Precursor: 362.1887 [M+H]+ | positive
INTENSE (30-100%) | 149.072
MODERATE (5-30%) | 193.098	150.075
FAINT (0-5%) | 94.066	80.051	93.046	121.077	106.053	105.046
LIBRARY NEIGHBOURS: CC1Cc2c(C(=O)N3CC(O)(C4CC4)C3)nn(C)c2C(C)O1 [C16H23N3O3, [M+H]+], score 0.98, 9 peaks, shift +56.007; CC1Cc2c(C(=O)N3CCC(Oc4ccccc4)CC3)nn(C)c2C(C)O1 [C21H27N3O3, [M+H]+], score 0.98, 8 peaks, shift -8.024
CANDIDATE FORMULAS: C19H24FN3O3 (+3.5 ppm), C11H28FN5O5S (+5.3 ppm), C14H24F5N3O2 (+7.1 ppm), C12H29F2N5OS2 (+9.0 ppm); 57 CHNOPSFCl formulas within 10 ppm
FORMULA: C19H24FN3O3
SMILES: COc1cccc(CCNC(=O)c2nn(C)c3c2CC(C)OC3C)c1F
INSTRUMENT: Bruker timsTOF Pro 2
COLLISION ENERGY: 60 eV
CCS: 180.9
